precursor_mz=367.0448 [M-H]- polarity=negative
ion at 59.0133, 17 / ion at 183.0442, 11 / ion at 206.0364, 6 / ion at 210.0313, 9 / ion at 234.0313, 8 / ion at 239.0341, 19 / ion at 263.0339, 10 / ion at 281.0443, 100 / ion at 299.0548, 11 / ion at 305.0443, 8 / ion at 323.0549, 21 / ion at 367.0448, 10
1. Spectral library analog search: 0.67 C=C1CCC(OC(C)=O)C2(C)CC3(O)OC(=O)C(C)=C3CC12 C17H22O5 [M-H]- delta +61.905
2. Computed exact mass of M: 368.0532
3. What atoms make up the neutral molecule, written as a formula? C19H12O8
4. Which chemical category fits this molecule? Anthracenes / Anthracenecarboxylic acids and derivatives
5. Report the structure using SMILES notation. CC(=O)Oc1cccc2c1C(=O)c1c(OC(C)=O)cc(C(=O)O)cc1C2=O
6. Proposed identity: Diacerein
7. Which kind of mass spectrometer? Orbitrap ID-X
8. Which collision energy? stepped or merged NCE 15/20/60
